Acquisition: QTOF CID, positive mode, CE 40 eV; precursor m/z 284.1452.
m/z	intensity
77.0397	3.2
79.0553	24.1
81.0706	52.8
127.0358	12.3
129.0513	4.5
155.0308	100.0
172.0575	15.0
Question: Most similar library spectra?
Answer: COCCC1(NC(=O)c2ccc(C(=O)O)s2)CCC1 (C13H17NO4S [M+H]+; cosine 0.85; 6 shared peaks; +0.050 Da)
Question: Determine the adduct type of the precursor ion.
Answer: [M+H]+
Question: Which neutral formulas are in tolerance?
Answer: C9H21N3O7 (-0.1 ppm), C15H19F2NO2 (-1.6 ppm), C10H17N7O3 (-4.8 ppm), C18H21NS (-5.5 ppm), C15H22FNOS (-9.5 ppm); 18 CHNOPSFCl formulas within 10 ppm
Question: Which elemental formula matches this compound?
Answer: C15H19F2NO2
Question: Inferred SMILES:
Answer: COC1CCC(NC(=O)c2cc(F)c(C)cc2F)CC1
Question: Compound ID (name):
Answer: 2,5-difluoro-N-(4-methoxycyclohexyl)-4-methylbenzamide
